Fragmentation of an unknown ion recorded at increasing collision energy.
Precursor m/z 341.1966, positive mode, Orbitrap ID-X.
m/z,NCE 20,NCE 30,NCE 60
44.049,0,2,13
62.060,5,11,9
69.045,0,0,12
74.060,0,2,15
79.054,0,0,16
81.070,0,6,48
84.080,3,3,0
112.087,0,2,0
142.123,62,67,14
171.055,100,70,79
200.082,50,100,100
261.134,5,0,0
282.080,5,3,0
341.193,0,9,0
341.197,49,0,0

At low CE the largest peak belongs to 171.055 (C10H7N2O+); by high CE, 200.082 (C11H10N3O+) is largest.
1. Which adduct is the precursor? [M+H]+
2. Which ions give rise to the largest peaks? 200.082 C11H10N3O+; 171.055 C10H7N2O+; 142.123 C8H16NO+; 81.070 C6H9+; 79.054 C6H7+; 74.060 C3H8NO+; 69.045 C3H5N2+; 44.049 C2H6N+
3. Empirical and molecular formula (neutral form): C19H24N4O2
4. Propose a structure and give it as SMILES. Cn1cc(NC(=O)N2CCOC3(CCCC3)C2)c(-c2ccccc2)n1
